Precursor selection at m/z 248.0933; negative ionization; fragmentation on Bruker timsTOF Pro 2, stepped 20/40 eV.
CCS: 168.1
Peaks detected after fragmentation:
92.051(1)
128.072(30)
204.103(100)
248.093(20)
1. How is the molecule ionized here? [M-H]-
2. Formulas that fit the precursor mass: C13H15NO4 (+1.9 ppm), C11H17F2NOS (+2.7 ppm), C11H12FN5O (-8.1 ppm); 10 CHNOPSFCl formulas within 10 ppm
3. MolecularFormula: C13H15NO4
4. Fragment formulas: 204.103 C12H14NO2-, 128.072 C6H10NO2-
5. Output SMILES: c1cc(NC(=O)C(OC)C2CC2)cc(C(=O)O)c1
